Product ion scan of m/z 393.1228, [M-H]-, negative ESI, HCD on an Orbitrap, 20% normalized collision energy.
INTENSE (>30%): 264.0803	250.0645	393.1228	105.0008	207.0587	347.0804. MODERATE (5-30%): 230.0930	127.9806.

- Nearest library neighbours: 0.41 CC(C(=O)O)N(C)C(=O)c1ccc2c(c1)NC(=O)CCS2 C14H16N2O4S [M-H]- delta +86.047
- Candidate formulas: C17H22N4O5S (-2.6 ppm), C13H18F4N8S (-2.7 ppm), C17H28ClO6P (-2.9 ppm), C14H24Cl2N6O3 (+3.5 ppm), C26H16F2N2 (+4.9 ppm); 78 CHNOPSFCl formulas within 5 ppm
- Determine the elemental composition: C17H22N4O5S
- Which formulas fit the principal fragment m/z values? 347.0804 C15H15N4O4S-; 264.0803 C12H14N3O2S-; 250.0645 C11H12N3O2S-; 127.9806 C4H2NO2S-
- Best-matching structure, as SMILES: c1(SCC(=O)NCC(=O)OCC)c(CC)cnc2c1c(=O)n(C)c(=O)n2C
